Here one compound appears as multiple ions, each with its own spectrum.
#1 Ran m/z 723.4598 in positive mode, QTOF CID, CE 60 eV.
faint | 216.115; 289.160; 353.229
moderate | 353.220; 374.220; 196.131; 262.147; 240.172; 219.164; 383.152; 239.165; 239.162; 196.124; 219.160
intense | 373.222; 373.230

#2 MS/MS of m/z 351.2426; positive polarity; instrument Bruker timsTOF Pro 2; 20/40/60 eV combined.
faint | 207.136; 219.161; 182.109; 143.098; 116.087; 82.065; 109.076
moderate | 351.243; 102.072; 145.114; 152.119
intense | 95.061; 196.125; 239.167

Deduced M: 350.2353 from 723.4598 as [2M+Na]+, 350.2353 from 351.2426 as [M+H]+.
Deduce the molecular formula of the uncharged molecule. C16H27FN8
Peak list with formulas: from the [M+H]+ precursor, 239.167 C12H20FN4+, 196.125 C10H15FN3+, 145.114 C7H14FN2+, 102.072 C5H9FN+, 95.061 C5H7N2+
Structure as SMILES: CCCn1nnnc1CN(C)CC1CC(F)CN1Cc1ccnn1C
